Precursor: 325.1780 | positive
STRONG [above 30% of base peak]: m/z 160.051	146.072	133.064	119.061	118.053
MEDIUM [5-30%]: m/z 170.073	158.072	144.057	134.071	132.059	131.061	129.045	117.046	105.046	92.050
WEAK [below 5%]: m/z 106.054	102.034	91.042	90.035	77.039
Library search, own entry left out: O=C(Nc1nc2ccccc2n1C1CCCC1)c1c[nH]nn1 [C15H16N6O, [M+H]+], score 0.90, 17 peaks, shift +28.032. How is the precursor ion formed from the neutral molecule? [M+H]+. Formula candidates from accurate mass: C17H20N6O (+2.7 ppm), C9H21F5N6O (+3.2 ppm), C16H24N2O5 (+6.8 ppm), C10H25N6O4P (+10.0 ppm); 35 CHNOPSFCl formulas within 10 ppm. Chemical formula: C17H20N6O. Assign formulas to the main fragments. 146.072 C8H8N3+; 119.061 C7H7N2+; 118.053 C7H6N2+. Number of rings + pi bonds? 11. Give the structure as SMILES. O=C(Cn1ccnn1)Nc1nc2ccccc2n1C1CCCCC1. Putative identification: N-(1-cyclohexyl-1H-1,3-benzodiazol-2-yl)-2-(1H-1,2,3-triazol-1-yl)acetamide. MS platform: Bruker timsTOF Pro 2. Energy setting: 60 eV. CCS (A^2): 175.4.
